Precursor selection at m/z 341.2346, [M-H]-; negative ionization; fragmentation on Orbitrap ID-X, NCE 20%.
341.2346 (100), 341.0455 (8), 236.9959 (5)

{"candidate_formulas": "C20H30N4O (-0.2 ppm), C10H28F2N10O (+0.9 ppm), C20H38S2 (+1.1 ppm), C15H30F4N4 (+3.6 ppm), C13H27FN10 (+4.3 ppm); 8 CHNOPSFCl formulas within 5 ppm", "formula": "C20H30N4O"}
